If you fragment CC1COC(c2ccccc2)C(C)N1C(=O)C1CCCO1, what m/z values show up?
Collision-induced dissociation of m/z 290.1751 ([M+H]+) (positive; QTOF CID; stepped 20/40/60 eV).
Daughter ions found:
above 30% of base peak at m/z 134.097 [C9H12N+]	192.139 [C12H18NO+]	290.175 [C17H24NO3+].
5-30% at m/z 71.049 [C4H7O+]	115.055 [C9H7+]	117.070 [C9H9+]	156.102 [C8H14NO2+].
